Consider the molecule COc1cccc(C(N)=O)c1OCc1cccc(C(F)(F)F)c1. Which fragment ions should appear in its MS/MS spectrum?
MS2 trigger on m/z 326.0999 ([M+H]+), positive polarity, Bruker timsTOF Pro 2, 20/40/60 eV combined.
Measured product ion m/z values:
s (>30%): [151.0401 [C8H7O3+],159.0424 [C8H6F3+]]
m (5-30%): [109.0457,266.0812 [C16H12NO3+],286.0876 [C16H13FNO3+],306.0939 [C16H14F2NO3+],309.0735 [C16H12F3O3+],326.0994 [C16H15F3NO3+]]
CCS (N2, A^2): 171.6
